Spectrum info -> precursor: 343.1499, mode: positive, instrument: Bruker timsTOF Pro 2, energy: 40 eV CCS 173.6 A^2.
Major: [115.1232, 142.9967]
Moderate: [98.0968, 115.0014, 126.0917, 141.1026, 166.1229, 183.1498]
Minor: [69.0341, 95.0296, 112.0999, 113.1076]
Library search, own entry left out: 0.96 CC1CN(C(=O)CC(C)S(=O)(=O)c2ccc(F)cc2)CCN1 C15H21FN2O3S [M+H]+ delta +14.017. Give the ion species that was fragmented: [M+H]+. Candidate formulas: C16H21ClF2N4 (+1.0 ppm), C16H23FN2O3S (+3.7 ppm), C11H21F3N6OS (-6.8 ppm), C11H18N8O5 (+7.6 ppm); 62 CHNOPSFCl formulas within 10 ppm. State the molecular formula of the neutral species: C16H23FN2O3S. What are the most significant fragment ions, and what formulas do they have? 183.1498 C10H19N2O+; 166.1229 C10H16NO+; 142.9967 C6H4FOS+; 141.1026 C7H13N2O+; 126.0917 C7H12NO+; 115.1232 C6H15N2+; 115.0014 C5H4FS+; 98.0968 C6H12N+. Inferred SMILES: CC1CN(C(=O)CC(C)S(=O)(=O)c2ccc(F)cc2)CC(C)N1. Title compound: 1-(3,5-dimethylpiperazin-1-yl)-3-(4-fluorobenzenesulfonyl)butan-1-one.
